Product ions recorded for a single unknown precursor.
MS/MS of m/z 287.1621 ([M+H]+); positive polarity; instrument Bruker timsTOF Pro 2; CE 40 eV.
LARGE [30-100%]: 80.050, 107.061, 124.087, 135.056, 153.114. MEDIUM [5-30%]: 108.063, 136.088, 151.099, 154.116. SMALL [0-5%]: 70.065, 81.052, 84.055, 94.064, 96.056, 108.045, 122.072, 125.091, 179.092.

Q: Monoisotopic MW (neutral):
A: 286.1542
Q: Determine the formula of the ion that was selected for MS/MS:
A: C14H19N6O+
Q: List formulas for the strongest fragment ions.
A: 153.114 C7H13N4+, 135.056 C7H7N2O+, 124.087 C6H10N3+, 107.061 C6H7N2+, 80.050 C5H6N+
Q: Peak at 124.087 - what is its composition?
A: C6H10N3+
Q: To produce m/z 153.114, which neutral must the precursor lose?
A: C7H6N2O
Q: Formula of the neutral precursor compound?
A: C14H18N6O
Q: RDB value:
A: 9
Q: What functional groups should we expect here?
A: amide; piperidine; pyrazole
Q: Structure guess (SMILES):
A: O=C(c1c[nH]nc1C1CC1)N1CCCC(c2nnc[nH]2)C1
